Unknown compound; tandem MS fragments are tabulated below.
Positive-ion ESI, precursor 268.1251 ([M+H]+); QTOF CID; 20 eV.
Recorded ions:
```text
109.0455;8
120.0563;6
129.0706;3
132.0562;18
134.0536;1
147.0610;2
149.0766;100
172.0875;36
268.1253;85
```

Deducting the [M+H]+ adduct from the precursor gives 268.1251 - 1.0073 = 267.1178 Da.
Candidates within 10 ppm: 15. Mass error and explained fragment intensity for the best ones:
C13H15F2N3O -1.9 ppm, 100%
C16H14FN3 +2.4 ppm, 100%
C6H12F3N9 +3.9 ppm, 97%
C15H19ClFN -4.4 ppm, 65%
C8H13N9O2 -5.2 ppm, 72%
Candidate C16H14FN3 preferred (+2.4 ppm, RDBE 11); candidates such as C13H15F2N3O achieve the same coverage only with more heteroatom kinds.
Product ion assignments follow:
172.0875 C10H10N3+, loss of C6H5F
149.0766 C10H10F+, loss of C6H5N3
132.0562 C7H6N3+, loss of C9H9F
120.0563 C6H6N3+, loss of C10H9F
109.0455 C7H6F+, loss of C9H9N3; fluorobenzyl
Annotated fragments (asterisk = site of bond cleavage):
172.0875 *C1CCCN1c1ccc(C#N)cn1
149.0766 *CCCC(*)c1ccc(F)cc1
132.0562 *CN(*)c1ccc(C#N)cn1
120.0563 *N(*)c1ccc(C#N)cn1
Answer: C16H14FN3, N#Cc1ccc(N2CCCC2c2ccc(F)cc2)nc1
Be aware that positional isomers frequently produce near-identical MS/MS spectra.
